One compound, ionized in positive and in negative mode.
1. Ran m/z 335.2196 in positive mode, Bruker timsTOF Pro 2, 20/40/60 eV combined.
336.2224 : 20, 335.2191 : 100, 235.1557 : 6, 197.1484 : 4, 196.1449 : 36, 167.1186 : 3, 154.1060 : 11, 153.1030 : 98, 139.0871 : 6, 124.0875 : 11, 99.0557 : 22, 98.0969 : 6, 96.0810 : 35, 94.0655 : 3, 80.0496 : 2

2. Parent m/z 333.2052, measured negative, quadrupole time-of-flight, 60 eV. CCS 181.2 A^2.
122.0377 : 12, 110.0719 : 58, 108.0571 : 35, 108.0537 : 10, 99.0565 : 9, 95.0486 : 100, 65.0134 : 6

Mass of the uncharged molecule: 334.2123 from 335.2196 as [M+H]+, 334.2125 from 333.2052 as [M-H]-.
Q: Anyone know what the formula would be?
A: C16H26N6O2
Q: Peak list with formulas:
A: from the [M-H]- precursor, 122.0377 C5H4N3O-; 110.0719 C5H8N3-; 108.0571 C5H6N3-; 99.0565 C4H7N2O-; 95.0486 C6H7O-
Q: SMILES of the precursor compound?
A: Cc1cc(NC(=O)CN2CCC(N3CCN(C)C3=O)CC2)n(C)n1
